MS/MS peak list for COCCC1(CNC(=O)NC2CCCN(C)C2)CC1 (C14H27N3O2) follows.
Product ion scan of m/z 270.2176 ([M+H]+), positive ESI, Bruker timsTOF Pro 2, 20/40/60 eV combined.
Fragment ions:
| m/z | rel. int. | ion |
|---|---|---|
| 70.0655 | 157 | C4H8N+ |
| 79.0546 | 51 | C6H7+ |
| 81.0701 | 72 | C6H9+ |
| 96.0813 | 45 | C6H10N+ |
| 98.0968 | 999 | C6H12N+ |
| 113.0962 | 31 | C7H13O+ |
| 115.1235 | 356 | C6H15N2+ |
| 130.1231 | 181 | C7H16NO+ |
| 141.1027 | 900 | C7H13N2O+ |
| 270.2183 | 389 | C14H28N3O2+ |
